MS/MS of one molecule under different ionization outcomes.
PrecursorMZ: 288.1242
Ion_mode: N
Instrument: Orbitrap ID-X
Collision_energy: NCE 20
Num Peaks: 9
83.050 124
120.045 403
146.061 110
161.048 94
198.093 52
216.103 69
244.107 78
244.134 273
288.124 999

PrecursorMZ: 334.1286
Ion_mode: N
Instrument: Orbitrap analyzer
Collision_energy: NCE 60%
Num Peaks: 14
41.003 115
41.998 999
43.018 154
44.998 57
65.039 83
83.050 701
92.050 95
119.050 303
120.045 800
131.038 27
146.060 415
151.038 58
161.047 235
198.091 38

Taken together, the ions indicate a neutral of 289.1315 from 288.1242 as [M-H]-; 289.1304 from 334.1286 as [M+HCOO]-.
What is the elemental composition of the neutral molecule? C16H19NO4
Assign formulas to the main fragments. from the [M+HCOO]- precursor, 161.047 C9H7NO2-; 146.060 C9H8NO-; 120.045 C7H6NO-; 83.050 C5H7O-; 41.998 CNO-
Proposed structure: CCOC1CC2(C1)CC2NC(=O)c1cccc(C(=O)O)c1
